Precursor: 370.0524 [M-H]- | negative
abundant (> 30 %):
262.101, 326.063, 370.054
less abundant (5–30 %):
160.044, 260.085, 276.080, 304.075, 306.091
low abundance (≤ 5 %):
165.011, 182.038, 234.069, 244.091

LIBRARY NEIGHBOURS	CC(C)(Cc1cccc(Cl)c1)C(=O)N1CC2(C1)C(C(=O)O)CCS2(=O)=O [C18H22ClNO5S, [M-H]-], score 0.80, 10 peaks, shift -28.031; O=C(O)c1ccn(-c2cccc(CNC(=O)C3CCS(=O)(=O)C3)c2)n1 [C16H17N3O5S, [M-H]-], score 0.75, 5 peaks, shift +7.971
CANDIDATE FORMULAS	C16H18ClNO5S (+0.7 ppm), C9H15ClF5N5OS (-2.5 ppm), C12H16F2NO8P (+4.1 ppm), C18H6FN7O2 (+8.0 ppm); 150 CHNOPSFCl formulas within 10 ppm
FORMULA	C16H18ClNO5S
PRECURSOR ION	C16H17ClNO5S-
FRAGMENTS	326.063 C15H17ClNO3S-, 306.091 C16H17ClNO3-, 304.075 C16H15ClNO3-, 262.101 C15H17ClNO-, 260.085 C15H15ClNO-
SMILES	O=C(O)C1CCS(=O)(=O)C12CN(C(=O)CCc1ccccc1Cl)C2
NAME	2-[3-(2-chlorophenyl)propanoyl]-5,5-dioxo-5lambda6-thia-2-azaspiro[3.4]octane-8-carboxylic acid
INSTRUMENT	Bruker timsTOF Pro 2
COLLISION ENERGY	20 eV
CCS	180.0
